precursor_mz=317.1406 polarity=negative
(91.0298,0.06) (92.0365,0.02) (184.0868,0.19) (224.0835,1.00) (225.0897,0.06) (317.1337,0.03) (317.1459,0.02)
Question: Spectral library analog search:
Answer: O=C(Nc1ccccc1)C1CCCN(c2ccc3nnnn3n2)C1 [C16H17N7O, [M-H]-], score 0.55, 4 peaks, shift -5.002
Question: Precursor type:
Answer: [M-H]-
Question: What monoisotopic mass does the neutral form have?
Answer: 318.1481
Question: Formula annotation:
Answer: C19H18N4O
Question: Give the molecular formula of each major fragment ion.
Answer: 224.0835 C13H10N3O-; 184.0868 C11H10N3-; 91.0298 C5H3N2-
Question: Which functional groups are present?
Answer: amide; benzene ring; pyridine
Question: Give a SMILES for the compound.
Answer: Cc1ccc(NC(=O)c2ccc(NCc3ccccn3)nc2)cc1
Question: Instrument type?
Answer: Bruker timsTOF Pro 2
Question: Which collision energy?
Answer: 40 eV
Question: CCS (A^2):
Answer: 189.4
